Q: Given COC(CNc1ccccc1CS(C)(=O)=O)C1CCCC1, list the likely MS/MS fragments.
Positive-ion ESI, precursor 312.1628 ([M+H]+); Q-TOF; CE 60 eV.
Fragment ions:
strong (>30%): 91.054 118.065
medium (5-30%): 106.065 117.058 120.081 130.065 144.081
weak (<5%): 65.039 77.039 131.073 132.081 156.082 157.088 158.096
